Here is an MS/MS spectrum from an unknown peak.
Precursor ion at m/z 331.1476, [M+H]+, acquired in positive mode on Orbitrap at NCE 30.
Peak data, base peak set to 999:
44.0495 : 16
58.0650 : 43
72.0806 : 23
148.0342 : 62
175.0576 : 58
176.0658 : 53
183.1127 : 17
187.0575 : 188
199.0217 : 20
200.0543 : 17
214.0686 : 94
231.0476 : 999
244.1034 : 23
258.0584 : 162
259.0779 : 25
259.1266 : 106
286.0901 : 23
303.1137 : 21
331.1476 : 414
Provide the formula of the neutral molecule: C18H22N2O2S
Structure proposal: CCOC(=O)C(C#N)(CCN(C)C)c1csc2ccc(C)cc12
Exam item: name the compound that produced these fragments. ethyl 2-cyano-4-(dimethylamino)-2-(5-methyl-1-benzothien-3-yl)butanoate
